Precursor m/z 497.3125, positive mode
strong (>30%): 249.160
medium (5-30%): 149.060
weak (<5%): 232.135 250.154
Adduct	[2M+H]+
Formula	C14H20N2O2
Precursor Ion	C28H41N4O4+
Smiles	COc1cc(C(=O)N2CCC(N)CC2)ccc1C
Instrument	Bruker timsTOF Pro 2
Collision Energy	20 eV
Ccs	289.1
